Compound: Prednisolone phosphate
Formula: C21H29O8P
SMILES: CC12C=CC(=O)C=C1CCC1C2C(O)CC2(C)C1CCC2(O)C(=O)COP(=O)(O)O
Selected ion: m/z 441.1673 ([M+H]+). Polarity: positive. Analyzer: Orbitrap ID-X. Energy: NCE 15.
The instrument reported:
msms <- data.frame(mz = c(147.080, 237.127, 265.158, 279.174, 289.158, 307.169, 325.180, 423.157),
  intensity = c(57, 19, 25, 25, 47, 100, 53, 25),
  assignment = c("C10H11O+", "C17H17O+", "C19H21O+", "C20H23O+", "C21H21O+", "C21H23O2+", "C21H25O3+", "C21H28O7P+"))
